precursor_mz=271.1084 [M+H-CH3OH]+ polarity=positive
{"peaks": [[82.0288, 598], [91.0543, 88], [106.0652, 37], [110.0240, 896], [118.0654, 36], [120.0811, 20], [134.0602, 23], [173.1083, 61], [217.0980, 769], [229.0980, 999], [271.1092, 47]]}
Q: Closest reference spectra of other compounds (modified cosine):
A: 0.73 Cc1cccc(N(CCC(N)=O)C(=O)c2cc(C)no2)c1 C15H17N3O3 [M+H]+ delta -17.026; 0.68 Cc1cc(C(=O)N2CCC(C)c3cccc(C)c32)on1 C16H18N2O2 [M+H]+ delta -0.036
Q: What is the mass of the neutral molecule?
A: 302.1267
Q: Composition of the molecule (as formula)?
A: C16H18N2O4
Q: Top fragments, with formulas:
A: 229.0980 C13H13N2O2+, 217.0980 C12H13N2O2+, 110.0240 C5H4NO2+, 91.0543 C7H7+, 82.0288 C4H4NO+
Q: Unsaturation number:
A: 9
Q: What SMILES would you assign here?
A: COC(=O)CCN(C(=O)c1cc(C)no1)c1ccccc1C
Q: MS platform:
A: Bruker timsTOF Pro 2
Q: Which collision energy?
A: stepped 20/40/60 eV
Q: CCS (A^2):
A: 157.2
